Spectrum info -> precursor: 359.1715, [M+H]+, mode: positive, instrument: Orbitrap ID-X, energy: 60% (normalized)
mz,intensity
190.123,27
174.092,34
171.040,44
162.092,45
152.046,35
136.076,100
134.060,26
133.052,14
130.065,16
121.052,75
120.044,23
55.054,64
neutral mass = 358.1641
precursor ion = C18H23N4O4+
formula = C18H22N4O4
smiles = COc1ccccc1N1CCC(NC(=O)c2cn(C)c(=O)[nH]c2=O)CC1
